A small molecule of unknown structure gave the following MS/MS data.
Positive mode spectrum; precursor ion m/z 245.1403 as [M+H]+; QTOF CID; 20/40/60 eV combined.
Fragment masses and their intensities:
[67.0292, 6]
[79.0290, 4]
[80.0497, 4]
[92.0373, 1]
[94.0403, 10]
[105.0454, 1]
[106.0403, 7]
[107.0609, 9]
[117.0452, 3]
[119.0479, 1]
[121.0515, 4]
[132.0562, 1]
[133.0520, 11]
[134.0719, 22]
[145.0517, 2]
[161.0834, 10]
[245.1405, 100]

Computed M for [M+H]+: 245.1403 - 1.0073 = 244.1330
Even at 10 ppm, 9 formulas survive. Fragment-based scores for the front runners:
C13H16N4O +2.5 ppm, 100%
C11H21N2O2P -4.3 ppm, 95%
C12H21ClN2O -5.0 ppm, 73%
Formula C13H16N4O matches the most product ion signal (+2.5 ppm, 8 rings plus double bonds).
Taking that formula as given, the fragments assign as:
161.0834 C8H9N4+, loss of C5H8O
134.0719 C7H8N3+, loss of C6H9NO
133.0520 C6H5N4+, loss of C7H12O
106.0403 C5H4N3+, loss of C8H13NO
94.0403 C4H4N3+, loss of C9H13NO
Pieces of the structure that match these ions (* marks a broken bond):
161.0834 *C(C)CN(*)c1cc(C#N)ncn1
106.0403 *c1cc(C#N)ncn1
Annotation: CC1CN(c2cc(C#N)ncn2)CC(C2CC2)O1, C13H16N4O
